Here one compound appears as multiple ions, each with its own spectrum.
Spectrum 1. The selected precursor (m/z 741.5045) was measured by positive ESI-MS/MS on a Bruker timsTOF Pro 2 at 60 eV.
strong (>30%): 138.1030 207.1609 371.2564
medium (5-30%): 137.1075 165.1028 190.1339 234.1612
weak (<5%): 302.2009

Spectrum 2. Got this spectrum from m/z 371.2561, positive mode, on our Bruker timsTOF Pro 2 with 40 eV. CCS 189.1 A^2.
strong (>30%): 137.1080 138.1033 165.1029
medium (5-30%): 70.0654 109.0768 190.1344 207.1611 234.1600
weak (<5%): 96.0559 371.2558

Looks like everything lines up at 370.2486 from 741.5045 as [2M+H]+, 370.2488 from 371.2561 as [M+H]+ neutral.
Q: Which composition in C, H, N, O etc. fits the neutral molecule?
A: C20H30N6O
Q: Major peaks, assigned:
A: from the [M+H]+ precursor, 190.1344 C11H16N3+, 165.1029 C9H13N2O+, 138.1033 C7H12N3+, 137.1080 C8H13N2+, 109.0768 C6H9N2+
Q: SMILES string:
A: CCn1nc(C)c(CC(=O)N2CCCC2c2nnc3n2CCCCC3)c1C
